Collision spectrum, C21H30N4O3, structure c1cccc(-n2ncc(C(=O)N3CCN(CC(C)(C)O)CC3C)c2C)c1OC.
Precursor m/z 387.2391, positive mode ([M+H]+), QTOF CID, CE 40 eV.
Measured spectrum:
[172.064, 3] [C10H8N2O+]  [200.059, 10] [C11H8N2O2+]  [215.082, 100] [C12H11N2O2+]
CCS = 202.2
